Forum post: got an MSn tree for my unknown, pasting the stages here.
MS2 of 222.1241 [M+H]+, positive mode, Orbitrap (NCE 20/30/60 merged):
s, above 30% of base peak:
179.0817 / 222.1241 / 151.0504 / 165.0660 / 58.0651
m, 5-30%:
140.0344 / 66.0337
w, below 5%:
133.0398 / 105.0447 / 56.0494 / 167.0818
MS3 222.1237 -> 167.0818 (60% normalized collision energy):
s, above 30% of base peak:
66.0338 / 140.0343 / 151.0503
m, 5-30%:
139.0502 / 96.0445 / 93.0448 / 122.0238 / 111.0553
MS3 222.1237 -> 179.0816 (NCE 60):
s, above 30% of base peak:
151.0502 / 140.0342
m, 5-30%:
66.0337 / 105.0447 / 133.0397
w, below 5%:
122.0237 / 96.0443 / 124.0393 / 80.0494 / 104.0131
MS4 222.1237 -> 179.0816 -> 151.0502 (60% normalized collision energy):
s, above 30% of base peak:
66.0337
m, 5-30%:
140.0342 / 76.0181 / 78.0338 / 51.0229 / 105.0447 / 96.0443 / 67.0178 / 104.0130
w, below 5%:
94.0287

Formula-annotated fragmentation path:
C11H16N3O2+ -(C3H5N)-> C8H11N2O2+
C11H16N3O2+ -(C2H5N)-> C9H11N2O2+ -(C2H4)-> C7H7N2O2+
Q: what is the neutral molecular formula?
C11H15N3O2
Give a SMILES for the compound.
c1(C(=O)O)ccnc(N2CCCNCC2)c1
